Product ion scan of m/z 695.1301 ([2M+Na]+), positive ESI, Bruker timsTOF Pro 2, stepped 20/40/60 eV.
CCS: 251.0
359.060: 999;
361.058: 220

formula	C16H17ClN2O2S
